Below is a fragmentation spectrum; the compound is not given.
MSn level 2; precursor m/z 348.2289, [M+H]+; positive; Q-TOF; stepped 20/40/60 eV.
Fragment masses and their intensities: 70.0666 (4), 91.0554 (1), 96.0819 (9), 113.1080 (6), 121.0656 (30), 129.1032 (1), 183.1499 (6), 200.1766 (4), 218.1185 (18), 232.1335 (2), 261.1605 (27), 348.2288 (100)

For [M+H]+ the neutral molecule weighs 348.2289 - 1.0073 = 347.2216.
Taking C19H29N3O3 from the 20 candidates at 10 ppm (+2.1 ppm error, RDBE 7).
Assign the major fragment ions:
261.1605 C15H21N2O2+, loss of C4H9NO
218.1185 C13H16NO2+, loss of C6H14N2O
183.1499 C10H19N2O+, loss of C9H11NO2
121.0656 C8H9O+, loss of C11H21N3O2; methoxybenzyl
96.0819 C6H10N+, loss of C13H20N2O3
Likely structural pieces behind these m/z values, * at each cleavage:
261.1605 *CN1CCC(NC(=O)Cc2ccc(OC)cc2)CC1
183.1499 *C1CCN(CC(=O)NC(C)C)CC1
121.0656 *Cc1ccc(OC)cc1
96.0819 *CN1CCC(*)CC1
Match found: C19H29N3O3 / COc1ccc(CC(=O)NC2CCN(CC(=O)NC(C)C)CC2)cc1
